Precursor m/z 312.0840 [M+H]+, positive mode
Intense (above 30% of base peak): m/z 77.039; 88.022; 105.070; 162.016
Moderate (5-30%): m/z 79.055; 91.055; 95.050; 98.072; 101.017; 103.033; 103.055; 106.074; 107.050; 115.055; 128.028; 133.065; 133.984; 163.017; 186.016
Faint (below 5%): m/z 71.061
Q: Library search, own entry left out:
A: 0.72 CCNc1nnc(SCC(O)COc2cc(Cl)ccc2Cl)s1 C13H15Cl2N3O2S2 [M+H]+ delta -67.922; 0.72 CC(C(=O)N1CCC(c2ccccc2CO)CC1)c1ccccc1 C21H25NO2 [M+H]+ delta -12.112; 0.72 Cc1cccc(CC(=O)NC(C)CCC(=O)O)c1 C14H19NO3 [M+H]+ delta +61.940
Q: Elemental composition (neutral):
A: C13H17N3O2S2
Q: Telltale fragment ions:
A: 77.039 = phenyl
Q: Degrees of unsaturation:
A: 7
Q: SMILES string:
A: CCNc1nnc(SCC(O)COc2ccccc2)s1
Q: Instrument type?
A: Bruker timsTOF Pro 2
Q: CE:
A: 40 eV
Q: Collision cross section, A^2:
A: 175.7
